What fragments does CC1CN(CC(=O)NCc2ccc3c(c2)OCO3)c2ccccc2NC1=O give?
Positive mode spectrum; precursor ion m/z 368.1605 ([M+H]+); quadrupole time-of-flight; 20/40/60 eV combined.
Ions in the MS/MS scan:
135.045	999	C8H7O2+
350.150	226	C20H20N3O3+
133.077	127	C8H9N2+
77.039	74	C6H5+
189.103	43	C11H13N2O+
105.034	38	C7H5O+
159.092	37	C10H11N2+
79.054	28	C6H7+
171.092	21	C11H11N2+
Ion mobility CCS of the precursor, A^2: 193.6
